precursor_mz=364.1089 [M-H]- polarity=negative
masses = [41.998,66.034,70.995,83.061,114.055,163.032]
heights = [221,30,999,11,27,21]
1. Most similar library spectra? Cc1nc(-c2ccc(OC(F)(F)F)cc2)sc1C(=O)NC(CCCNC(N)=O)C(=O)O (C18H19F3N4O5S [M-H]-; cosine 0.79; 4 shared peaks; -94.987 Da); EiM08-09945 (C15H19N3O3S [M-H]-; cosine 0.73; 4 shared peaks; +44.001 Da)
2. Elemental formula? C15H19N5O4S
3. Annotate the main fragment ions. 41.998 CNO-
4. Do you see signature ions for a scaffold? 41.998 = cyanate
5. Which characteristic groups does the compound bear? carboxylic acid, amide, urea, thiazole
6. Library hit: EiM08-09953
7. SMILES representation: n1c(-n2cccc2)sc(C(=O)NC(CCCNC(N)=O)C(=O)O)c1C
8. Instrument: Orbitrap ID-X
9. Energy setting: NCE 60
